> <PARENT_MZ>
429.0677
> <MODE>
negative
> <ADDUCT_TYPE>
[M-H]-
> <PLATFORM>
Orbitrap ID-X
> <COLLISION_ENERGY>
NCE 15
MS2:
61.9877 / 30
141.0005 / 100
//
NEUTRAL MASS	430.0754
CANDIDATE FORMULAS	C9H19ClF4N8OS2 (+0.4 ppm), C20H19N2O5PS (-0.6 ppm), C13H20ClF5N2O4S (-0.6 ppm), C21H19ClN2O4S (-1.0 ppm), C19H18N4O4S2 (-4.6 ppm); 160 CHNOPSFCl formulas within 5 ppm
FORMULA	C21H19ClN2O4S
